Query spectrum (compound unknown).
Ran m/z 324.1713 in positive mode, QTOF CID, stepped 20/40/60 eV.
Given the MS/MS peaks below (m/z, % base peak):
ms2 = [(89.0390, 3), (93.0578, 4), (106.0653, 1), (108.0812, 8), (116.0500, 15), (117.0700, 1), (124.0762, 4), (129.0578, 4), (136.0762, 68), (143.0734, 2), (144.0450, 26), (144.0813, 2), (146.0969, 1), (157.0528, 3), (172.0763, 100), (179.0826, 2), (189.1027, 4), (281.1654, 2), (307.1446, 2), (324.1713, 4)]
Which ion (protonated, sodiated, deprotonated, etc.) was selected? [M+H]+. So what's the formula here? C19H21N3O2. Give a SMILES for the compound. CCn1cc(C(=O)NCc2c(C)cc(C)[nH]c2=O)c2ccccc21. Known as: N-[(4,6-dimethyl-2-oxo-1,2-dihydropyridin-3-yl)methyl]-1-ethyl-1H-indole-3-carboxamide.
